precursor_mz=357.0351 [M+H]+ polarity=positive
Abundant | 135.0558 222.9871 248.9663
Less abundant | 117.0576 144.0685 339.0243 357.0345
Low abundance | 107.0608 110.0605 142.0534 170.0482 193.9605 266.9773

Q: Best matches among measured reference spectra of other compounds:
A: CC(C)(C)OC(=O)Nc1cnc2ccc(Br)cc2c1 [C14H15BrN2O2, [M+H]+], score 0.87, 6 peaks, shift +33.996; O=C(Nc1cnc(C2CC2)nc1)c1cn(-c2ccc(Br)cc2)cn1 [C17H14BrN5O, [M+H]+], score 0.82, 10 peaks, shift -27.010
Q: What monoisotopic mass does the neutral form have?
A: 356.0273
Q: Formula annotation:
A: C16H13BrN4O
Q: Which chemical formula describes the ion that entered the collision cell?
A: C16H14BrN4O+
Q: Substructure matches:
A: amide, benzene ring, pyridine, imidazole, aryl bromide
Q: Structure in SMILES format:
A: Cc1ccncc1NC(=O)c1cn(-c2ccc(Br)cc2)cn1
Q: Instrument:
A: Bruker timsTOF Pro 2
Q: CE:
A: 40 eV
Q: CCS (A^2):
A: 181.2
